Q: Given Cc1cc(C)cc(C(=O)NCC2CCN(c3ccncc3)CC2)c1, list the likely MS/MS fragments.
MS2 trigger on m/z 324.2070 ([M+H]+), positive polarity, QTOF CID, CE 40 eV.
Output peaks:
strong (>30%): 133.0651
medium (5-30%): 105.0702 175.1231 324.2072
weak (<5%): 107.0608 108.0684
Collision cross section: 191.1
